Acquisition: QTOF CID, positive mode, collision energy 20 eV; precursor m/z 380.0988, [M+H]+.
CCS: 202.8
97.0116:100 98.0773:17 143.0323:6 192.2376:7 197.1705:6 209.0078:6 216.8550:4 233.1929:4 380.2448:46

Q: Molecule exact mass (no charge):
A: 379.0912
Q: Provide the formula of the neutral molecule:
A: C18H21NO4S2
Q: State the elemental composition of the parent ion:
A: C18H22NO4S2+
Q: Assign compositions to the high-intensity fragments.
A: 97.0116 C5H5S+
Q: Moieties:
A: amide, sulfone, benzene ring, thiophene
Q: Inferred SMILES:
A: CCOc1ccccc1C(=O)N(Cc1cccs1)C1CCS(=O)(=O)C1
